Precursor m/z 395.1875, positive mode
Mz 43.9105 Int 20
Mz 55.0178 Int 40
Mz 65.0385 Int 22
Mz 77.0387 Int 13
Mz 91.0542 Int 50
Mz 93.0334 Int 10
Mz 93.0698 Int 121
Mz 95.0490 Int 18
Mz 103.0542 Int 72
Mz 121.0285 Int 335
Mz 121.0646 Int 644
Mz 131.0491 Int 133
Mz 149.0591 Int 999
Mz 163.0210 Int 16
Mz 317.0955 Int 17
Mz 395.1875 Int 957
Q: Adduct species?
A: [M+H]+
Q: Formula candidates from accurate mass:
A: C22H23FN4O2 (-0.7 ppm), C16H31ClN4O3S (-0.8 ppm), C14H25ClF2N8O (-1.4 ppm), C21H27FO6 (+2.7 ppm); 47 CHNOPSFCl formulas within 5 ppm
Q: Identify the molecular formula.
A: C22H23FN4O2
Q: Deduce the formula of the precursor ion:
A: C22H24FN4O2+
Q: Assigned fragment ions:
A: 149.0591 C9H9O2+, 121.0646 C8H9O+, 121.0285 C7H5O2+
Q: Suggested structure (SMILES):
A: c1cccc(-n2ccnc2N2CCN(C(=O)c3ccccc3OCC)CC2)c1F
Q: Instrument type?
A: Orbitrap ID-X
Q: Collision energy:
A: stepped or merged NCE 20/30/60
